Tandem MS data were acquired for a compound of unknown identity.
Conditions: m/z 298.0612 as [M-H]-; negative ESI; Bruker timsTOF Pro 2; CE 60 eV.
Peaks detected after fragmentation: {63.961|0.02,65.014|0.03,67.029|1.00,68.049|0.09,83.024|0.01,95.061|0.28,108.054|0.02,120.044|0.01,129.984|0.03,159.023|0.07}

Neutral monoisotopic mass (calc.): 299.0688
Major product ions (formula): 159.023 C5H7N2O2S-; 95.061 C5H7N2-; 67.029 C3H3N2-
Empirical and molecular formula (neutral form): C10H13N5O4S
Anyone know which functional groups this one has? carboxylic acid; sulfonamide; pyrazole
Annotation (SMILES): CCn1nccc1S(=O)(=O)Nc1cnn(C)c1C(=O)O
Record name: 4-(1-ethyl-1H-pyrazole-5-sulfonamido)-1-methyl-1H-pyrazole-5-carboxylic acid
